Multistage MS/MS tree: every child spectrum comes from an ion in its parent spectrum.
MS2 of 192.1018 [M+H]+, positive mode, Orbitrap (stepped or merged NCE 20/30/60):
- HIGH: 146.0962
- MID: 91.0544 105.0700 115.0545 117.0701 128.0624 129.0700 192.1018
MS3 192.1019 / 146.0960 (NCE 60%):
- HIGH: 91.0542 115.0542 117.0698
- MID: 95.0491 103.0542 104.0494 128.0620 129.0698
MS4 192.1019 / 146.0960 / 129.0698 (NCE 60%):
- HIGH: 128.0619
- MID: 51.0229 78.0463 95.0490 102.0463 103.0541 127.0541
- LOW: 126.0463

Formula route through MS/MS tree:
C11H14NO2+, minus CH2O2 gives C10H12N+, minus H3N gives C10H9+
Which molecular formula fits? C11H13NO2. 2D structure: O=C(O)C1NCCC1c1ccccc1.
